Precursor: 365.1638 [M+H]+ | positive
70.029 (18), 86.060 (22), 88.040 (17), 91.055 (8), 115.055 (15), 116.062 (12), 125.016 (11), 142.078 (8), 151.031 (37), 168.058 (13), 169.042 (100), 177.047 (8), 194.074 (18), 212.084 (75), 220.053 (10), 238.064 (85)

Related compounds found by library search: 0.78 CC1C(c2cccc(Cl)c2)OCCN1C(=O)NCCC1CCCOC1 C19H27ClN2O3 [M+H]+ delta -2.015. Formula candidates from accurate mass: C13H27ClF2N2O5 (-3.1 ppm), C19H25ClN2O3 (+3.2 ppm), C14H22F6N2O2 (-5.6 ppm); 79 CHNOPSFCl formulas within 10 ppm. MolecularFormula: C19H25ClN2O3. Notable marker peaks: 125.016 = chlorobenzyl. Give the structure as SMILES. C=CC1OCCC1CNC(=O)N1CCOC(c2cccc(Cl)c2)C1C. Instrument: Bruker timsTOF Pro 2. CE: 40 eV. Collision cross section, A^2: 181.1.
